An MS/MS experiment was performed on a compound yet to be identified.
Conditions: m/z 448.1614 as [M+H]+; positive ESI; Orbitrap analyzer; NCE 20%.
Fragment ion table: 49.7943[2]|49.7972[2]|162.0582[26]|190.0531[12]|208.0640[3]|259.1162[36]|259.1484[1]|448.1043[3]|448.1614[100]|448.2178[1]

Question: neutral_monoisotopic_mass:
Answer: 447.1552
Question: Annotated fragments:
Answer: 190.0531 C7H12NO3S+; 162.0582 C6H12NO2S+
Question: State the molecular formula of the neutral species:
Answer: C18H24F3N5O3S
Question: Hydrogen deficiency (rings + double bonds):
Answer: 8
Question: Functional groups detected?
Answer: amide, sulfonamide, piperidine, pyrrolidine, pyrimidine, trifluoromethyl
Question: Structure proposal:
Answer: CS(=O)(=O)N1CCC(C(=O)N2CC3CN(c4nccc(C(F)(F)F)n4)CC3C2)CC1
